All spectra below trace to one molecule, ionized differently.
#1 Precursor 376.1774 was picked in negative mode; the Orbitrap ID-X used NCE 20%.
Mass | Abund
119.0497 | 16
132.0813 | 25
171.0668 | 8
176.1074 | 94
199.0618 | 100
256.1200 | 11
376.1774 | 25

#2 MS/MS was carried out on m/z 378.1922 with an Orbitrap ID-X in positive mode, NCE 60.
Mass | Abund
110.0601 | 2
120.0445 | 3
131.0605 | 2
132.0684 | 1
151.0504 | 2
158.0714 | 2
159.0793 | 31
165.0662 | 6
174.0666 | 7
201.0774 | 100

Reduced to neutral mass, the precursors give 377.1847 from 376.1774 as [M-H]-, 377.1849 from 378.1922 as [M+H]+.
{"formula": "C21H23N5O2", "fragments": "from the [M+H]+ precursor, 201.0774 C10H9N4O+, 174.0666 C9H8N3O+", "smiles": "CC1CN(C(=O)NCc2ccc(-n3ccnc3)nc2)CC(c2ccccc2)O1"}
